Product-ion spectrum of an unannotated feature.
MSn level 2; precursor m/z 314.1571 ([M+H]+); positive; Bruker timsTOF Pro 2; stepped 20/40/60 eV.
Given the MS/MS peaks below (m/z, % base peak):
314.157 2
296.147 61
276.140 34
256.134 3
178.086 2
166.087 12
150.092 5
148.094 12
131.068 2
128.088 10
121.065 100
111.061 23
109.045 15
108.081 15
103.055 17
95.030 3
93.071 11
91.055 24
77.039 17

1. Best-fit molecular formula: C16H21F2NO3
2. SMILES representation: O=C(NCC1(O)CCC(F)(F)CC1)C(C)c1cccc(O)c1
